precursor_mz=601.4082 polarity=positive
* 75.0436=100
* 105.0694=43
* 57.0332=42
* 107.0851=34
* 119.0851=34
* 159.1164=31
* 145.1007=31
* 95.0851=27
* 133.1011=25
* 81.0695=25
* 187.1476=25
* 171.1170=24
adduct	[M+H-H2O]+
neutral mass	618.4132
formula	C36H58O8
fragments	105.0694 C8H9+, 75.0436 C3H7O2+, 57.0332 C3H5O+
class	Prenol lipids
np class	Terpenoids > Triterpenoids > Oleanane triterpenoids
smiles	CC1OC(OC2CCC3(C)C(CCC4(C)C3C=CC35OCC6(CCC(C)(C)CC63)C(O)CC45C)C2(C)CO)C(O)C(O)C1O
main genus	Bupleurum
instrument	Orbitrap ID-X
collision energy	60% (normalized)
